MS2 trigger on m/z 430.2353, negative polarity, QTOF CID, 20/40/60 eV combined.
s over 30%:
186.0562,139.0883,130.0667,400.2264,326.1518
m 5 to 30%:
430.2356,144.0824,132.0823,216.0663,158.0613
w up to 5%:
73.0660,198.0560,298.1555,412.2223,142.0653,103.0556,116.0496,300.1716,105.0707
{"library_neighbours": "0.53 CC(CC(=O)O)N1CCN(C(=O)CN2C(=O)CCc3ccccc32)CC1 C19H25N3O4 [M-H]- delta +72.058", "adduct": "[M-H]-", "formula": "C23H33N3O5", "fragments": "400.2264 C22H30N3O4-, 326.1518 C18H20N3O3-, 186.0562 C11H8NO2-, 139.0883 C7H11N2O-, 130.0667 C9H8N-", "smiles": "c1cccc2c1C(CO)N(C(=O)C(=O)NCC1CCCCN1C(=O)OC(C)(C)C)CC2"}
